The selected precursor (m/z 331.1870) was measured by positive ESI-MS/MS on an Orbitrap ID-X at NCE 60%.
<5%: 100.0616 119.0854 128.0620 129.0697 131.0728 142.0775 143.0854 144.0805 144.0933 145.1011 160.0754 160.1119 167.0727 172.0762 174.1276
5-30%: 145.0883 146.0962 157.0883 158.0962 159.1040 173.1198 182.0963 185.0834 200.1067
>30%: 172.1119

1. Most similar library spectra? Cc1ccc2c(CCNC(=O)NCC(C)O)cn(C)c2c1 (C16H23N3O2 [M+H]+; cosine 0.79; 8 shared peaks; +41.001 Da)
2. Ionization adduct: [M+H]+
3. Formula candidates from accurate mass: C16H22N6O2 (-2.1 ppm), C8H24ClFN10O (-3.0 ppm), C17H31O2PS (+4.5 ppm); 18 CHNOPSFCl formulas within 5 ppm
4. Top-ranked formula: C16H22N6O2
5. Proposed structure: n1nc(NC2CCCN(C(=O)OC)c3c(C)cc(C)cc32)nn1C
6. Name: methyl 7,9-dimethyl-5-((2-methyl-2H-tetrazol-5-yl)amino)-2,3,4,5-tetrahydro-1H-benzo[b]azepine-1-carboxylate
